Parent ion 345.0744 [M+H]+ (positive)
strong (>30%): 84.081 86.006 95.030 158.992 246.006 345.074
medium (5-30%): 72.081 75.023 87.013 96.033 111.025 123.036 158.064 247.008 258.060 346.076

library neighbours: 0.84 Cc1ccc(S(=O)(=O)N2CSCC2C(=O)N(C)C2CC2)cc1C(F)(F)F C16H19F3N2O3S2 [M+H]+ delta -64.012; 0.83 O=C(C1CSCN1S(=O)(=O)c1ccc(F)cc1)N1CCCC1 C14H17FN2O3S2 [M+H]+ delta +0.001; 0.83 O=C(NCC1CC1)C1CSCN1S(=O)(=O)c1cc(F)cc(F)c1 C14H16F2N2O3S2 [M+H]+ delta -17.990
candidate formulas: C14H17FN2O3S2 (+1.9 ppm), C13H19ClF2O4S (+3.1 ppm), C25H9FO (+9.8 ppm); 116 CHNOPSFCl formulas within 10 ppm
formula: C14H17FN2O3S2
precursor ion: C14H18FN2O3S2+
name: 3-(2-fluorobenzenesulfonyl)-4-(pyrrolidine-1-carbonyl)-1,3-thiazolidine
smiles: c1ccc(S(=O)(=O)N2CSCC2C(=O)N2CCCC2)c(F)c1
instrument: Bruker timsTOF Pro 2
collision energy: 20/40/60 eV combined
ccs: 168.5
